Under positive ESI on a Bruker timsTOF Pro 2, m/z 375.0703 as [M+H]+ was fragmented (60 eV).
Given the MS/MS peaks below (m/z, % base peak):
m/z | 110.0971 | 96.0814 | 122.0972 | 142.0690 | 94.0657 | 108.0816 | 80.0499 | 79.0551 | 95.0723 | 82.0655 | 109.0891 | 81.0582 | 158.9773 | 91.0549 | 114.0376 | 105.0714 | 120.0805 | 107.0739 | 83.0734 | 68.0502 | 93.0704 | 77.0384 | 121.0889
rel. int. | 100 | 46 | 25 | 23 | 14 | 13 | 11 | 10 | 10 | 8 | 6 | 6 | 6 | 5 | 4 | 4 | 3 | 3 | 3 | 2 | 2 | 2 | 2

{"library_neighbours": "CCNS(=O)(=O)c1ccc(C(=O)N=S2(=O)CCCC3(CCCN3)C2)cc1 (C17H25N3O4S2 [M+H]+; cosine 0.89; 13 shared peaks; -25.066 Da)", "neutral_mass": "374.0623", "candidate_formulas": "C10H15F5O9 (-1.6 ppm), C16H20Cl2N2O2S (+2.1 ppm), C14H19ClF3O4P (-8.4 ppm); 179 CHNOPSFCl formulas within 10 ppm", "formula": "C16H20Cl2N2O2S", "rdbe": "7", "groups": "secondary amine; benzene ring; pyrrolidine; aryl chloride", "name": "2-(2,6-dichlorophenyl)-N-{7-oxo-7lambda6-thia-1-azaspiro[4.5]decan-7-ylidene}acetamide", "smiles": "O=C(Cc1c(Cl)cccc1Cl)N=S1(=O)CCCC2(CCCN2)C1"}
